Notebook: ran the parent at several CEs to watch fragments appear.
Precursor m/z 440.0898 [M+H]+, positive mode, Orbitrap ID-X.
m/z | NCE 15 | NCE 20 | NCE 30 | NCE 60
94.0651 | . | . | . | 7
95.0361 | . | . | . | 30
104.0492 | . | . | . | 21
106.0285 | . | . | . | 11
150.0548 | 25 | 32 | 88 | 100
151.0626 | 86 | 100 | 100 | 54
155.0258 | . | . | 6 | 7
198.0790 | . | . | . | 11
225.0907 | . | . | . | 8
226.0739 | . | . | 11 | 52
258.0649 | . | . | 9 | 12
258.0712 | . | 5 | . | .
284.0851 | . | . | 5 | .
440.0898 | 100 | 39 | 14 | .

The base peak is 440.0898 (C21H18N3O6S+) when the collision energy is low and 150.0548 (C8H8NO2+) when it is high.
What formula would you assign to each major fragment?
151.0626 C8H9NO2+, 150.0548 C8H8NO2+, 106.0285 C6H4NO+, 104.0492 C7H6N+, 95.0361 C5H5NO+
Which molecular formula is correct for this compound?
C21H17N3O6S
Which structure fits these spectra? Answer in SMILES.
CN1C(=O)c2cc(S(=O)(=O)Nc3ccc4c(c3)OCCO4)ccc2Oc2cccnc21
